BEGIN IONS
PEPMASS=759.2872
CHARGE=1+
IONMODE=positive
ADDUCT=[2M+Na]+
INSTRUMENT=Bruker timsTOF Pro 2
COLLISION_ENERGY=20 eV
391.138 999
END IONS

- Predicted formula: C19H20N4O4
- Elemental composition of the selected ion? C38H40N8NaO8+
